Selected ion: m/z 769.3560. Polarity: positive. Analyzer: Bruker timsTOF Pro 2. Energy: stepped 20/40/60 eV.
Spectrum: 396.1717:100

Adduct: [2M+Na]+
Formula: C20H27N3O2S
Precursor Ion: C40H54N6NaO4S2+
